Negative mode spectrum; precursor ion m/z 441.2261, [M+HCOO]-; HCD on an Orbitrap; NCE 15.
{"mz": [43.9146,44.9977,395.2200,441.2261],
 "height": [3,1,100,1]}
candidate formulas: C16H31F3N6S (-1.0 ppm), C21H28N6O2 (+1.3 ppm), C21H36N2OS2 (+2.5 ppm), C20H33ClN4O2 (-3.3 ppm); 30 CHNOPSFCl formulas within 5 ppm
formula: C21H28N6O2
fragments: 395.2200 C21H27N6O2-
smiles: O=C(NC1CCN(C(=O)CCc2ccccc2)CC1)C1CCc2nnnn2CC1
name: N-[1-(3-phenylpropanoyl)piperidin-4-yl]-5H,6H,7H,8H,9H-[1,2,3,4]tetrazolo[1,5-a]azepine-7-carboxamide
